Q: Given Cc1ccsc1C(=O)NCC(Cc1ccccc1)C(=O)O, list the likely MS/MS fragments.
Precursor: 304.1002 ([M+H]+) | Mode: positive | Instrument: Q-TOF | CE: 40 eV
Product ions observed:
strong (>30%): 125.0061
medium (5-30%): 97.0108 117.0707
CCS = 164.7
